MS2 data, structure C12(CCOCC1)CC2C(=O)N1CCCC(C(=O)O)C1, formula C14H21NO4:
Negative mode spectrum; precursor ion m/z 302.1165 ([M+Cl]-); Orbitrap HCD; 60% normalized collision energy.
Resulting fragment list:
1) mz[222.149]=19 C13H20NO2-
2) mz[192.138]=8 C12H18NO-
3) mz[154.087]=10 C8H12NO2-
4) mz[128.071]=10 C6H10NO2-
5) mz[124.076]=100 C7H10NO-
6) mz[122.061]=6 C7H8NO-
7) mz[108.045]=7 C6H6NO-
8) mz[93.070]=66 C7H9-
9) mz[81.070]=48 C6H9-
10) mz[41.998]=43 CNO-
